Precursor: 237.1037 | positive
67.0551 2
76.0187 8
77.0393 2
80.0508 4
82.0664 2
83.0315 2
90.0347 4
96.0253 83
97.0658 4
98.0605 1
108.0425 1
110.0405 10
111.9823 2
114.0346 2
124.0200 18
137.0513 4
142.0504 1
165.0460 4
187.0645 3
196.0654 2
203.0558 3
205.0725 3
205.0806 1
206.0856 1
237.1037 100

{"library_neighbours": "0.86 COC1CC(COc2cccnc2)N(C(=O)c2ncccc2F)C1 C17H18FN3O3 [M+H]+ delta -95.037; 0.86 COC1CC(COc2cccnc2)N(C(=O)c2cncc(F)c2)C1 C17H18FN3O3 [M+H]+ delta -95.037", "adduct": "[M+H-CH3OH]+", "formula": "C13H17FN2O3", "rdbe": "6", "groups": "amide, methoxy, pyridine, pyrrolidine, aryl fluoride", "smiles": "COCC1CC(OC)CN1C(=O)c1ccc(F)cn1", "instrument": "Bruker timsTOF Pro 2", "collision_energy": "stepped 20/40/60 eV", "ccs": "145.2"}
